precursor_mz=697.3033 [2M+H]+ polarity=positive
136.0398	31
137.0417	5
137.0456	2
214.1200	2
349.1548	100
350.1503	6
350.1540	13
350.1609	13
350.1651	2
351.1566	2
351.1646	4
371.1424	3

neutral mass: 348.1474
formula: C21H20N2O3
smiles: O=C(Cn1ccccc1=O)NCCOc1ccccc1-c1ccccc1
instrument: Bruker timsTOF Pro 2
collision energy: 20 eV
ccs: 255.8
